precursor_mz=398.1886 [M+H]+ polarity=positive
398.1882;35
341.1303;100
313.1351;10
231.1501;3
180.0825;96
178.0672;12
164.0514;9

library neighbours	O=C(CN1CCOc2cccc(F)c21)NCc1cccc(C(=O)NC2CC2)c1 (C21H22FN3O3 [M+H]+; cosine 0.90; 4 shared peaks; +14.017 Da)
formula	C22H24FN3O3
fragments	341.1303 C19H18FN2O3+; 313.1351 C18H18FN2O2+; 180.0825 C10H11FNO+; 178.0672 C10H9FNO+; 164.0514 C9H7FNO+
smiles	CC1CN(CC(=O)NCc2cccc(C(=O)NC3CC3)c2)c2cccc(F)c2O1
name	N-cyclopropyl-3-{[2-(8-fluoro-2-methyl-3,4-dihydro-2H-1,4-benzoxazin-4-yl)acetamido]methyl}benzamide
instrument	Bruker timsTOF Pro 2
collision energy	20 eV
ccs	188.8
